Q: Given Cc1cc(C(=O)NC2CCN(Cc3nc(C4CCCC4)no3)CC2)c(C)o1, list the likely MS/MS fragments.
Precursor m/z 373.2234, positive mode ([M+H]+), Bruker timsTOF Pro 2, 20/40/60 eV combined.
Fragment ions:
strong (>30%): 123.0453 235.1457
medium (5-30%): 373.2248 192.1029
weak (<5%): 81.0346
Ion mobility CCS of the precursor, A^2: 198.5
